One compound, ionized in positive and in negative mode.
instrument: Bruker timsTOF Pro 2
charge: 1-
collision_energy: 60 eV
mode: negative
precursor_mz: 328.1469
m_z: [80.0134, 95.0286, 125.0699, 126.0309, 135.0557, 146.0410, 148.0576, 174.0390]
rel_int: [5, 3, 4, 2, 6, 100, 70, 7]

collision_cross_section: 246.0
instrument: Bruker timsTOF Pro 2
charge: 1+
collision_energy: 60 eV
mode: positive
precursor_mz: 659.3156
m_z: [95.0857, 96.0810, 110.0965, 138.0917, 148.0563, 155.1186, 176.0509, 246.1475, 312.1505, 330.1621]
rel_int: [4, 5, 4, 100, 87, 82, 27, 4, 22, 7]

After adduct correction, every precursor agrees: 329.1542 from 328.1469 as [M-H]-; 329.1542 from 659.3156 as [2M+H]+.
Q: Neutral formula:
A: C18H20FN3O2
Q: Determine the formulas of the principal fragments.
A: from the [2M+H]+ precursor, 312.1505 C18H19FN3O+, 176.0509 C10H7FNO+, 155.1186 C8H15N2O+, 138.0917 C8H12NO+, 96.0810 C6H10N+
Q: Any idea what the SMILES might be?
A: O=C(Cc1c[nH]c2cc(F)ccc12)NC1CCC(=O)NC12CCC2
